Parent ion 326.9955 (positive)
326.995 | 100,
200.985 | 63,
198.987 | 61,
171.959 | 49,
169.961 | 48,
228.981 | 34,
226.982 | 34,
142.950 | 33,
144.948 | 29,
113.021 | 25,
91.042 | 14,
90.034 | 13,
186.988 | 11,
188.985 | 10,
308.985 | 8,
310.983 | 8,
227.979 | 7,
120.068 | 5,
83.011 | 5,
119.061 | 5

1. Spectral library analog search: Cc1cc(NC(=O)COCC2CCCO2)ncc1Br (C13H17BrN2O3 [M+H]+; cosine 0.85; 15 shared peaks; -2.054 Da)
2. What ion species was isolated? [M+H]+
3. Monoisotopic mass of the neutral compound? 325.9878
4. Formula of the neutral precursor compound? C10H10BrF3N2O2
5. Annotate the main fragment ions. 113.021 C3H4F3O+, 91.042 C6H5N+, 90.034 C6H4N+
6. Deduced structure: Cc1nc(NC(=O)COCC(F)(F)F)ccc1Br
7. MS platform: Bruker timsTOF Pro 2
8. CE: stepped 20/40/60 eV
9. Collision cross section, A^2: 155.7
